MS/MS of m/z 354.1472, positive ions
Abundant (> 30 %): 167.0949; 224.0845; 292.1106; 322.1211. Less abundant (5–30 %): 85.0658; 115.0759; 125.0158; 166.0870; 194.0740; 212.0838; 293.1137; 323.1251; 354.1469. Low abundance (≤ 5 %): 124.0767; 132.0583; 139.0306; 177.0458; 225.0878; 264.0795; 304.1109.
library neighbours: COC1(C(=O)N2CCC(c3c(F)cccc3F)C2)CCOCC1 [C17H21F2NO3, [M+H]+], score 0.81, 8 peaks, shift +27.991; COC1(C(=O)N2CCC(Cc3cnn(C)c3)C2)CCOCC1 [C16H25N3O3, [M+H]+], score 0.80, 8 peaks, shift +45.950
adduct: [M+H]+
formula: C18H24ClNO4
diagnostic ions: 125.0158 = chlorobenzyl
smiles: c1c(Cl)cccc1CC1(O)CCN(C(=O)C2(OC)CCOCC2)C1
instrument: Bruker timsTOF Pro 2
collision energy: stepped 20/40/60 eV
ccs: 181.8
